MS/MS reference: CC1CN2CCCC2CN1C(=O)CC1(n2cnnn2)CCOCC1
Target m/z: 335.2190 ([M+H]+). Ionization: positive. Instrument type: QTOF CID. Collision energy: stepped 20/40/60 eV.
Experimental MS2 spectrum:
# +++ (> 30 %)
141.1391 167.1187 265.1917 335.2194
# ++ (5–30 %)
124.1124 139.1234 235.1812 247.1814
